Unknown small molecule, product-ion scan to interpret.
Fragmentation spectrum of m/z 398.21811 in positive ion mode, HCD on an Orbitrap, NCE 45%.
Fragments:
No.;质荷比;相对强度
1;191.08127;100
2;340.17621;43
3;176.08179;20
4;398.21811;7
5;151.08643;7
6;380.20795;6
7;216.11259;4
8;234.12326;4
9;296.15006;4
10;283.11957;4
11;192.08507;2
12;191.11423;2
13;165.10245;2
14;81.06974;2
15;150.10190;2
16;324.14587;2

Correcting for [M+H]+, the parent compound comes out at 398.21811 - 1.0073 = 397.2108 Da.
How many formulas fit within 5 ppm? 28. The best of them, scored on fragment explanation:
C16H28ClN9O +0.8 ppm, 96%
C15H28N9O2P +1.2 ppm, 96%
C21H27N5O3 -1.4 ppm, 99%
Coverage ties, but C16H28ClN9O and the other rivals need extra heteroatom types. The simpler C21H27N5O3 is right (-1.4 ppm; RDBE 11).
Sub-formulas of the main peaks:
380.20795 C21H26N5O2+, loss of water (H2O)
340.17621 C18H22N5O2+, loss of C3H6O
234.12326 C12H16N3O2+, loss of C9H12N2O
216.11259 C12H14N3O+, loss of C9H14N2O2
191.08127 C10H11N2O2+, loss of C11H17N3O
176.08179 C9H10N3O+, loss of C12H18N2O2
151.08643 C8H11N2O+, loss of C13H17N3O2
For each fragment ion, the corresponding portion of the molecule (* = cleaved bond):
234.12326 *C(=O)Nc1ccc(N2CC(C)OC(C)C2)nc1
191.08127 *C(=O)c1ccc(N2CCOCC2)nc1
Structure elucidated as CC1CN(c2ccc(NC(=O)c3ccc(N4CCOCC4)nc3)cn2)CC(C)O1; its formula is C21H27N5O3.
